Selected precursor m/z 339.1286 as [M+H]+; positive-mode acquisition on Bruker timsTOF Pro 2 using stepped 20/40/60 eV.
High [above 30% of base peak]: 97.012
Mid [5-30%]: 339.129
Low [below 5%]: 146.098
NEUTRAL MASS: 338.1201
FORMULA: C18H18N4OS
GROUPS: amide; benzene ring; thiophene
SMILES: O=C(c1cn(Cc2cccs2)nn1)N1CCCc2ccccc2C1
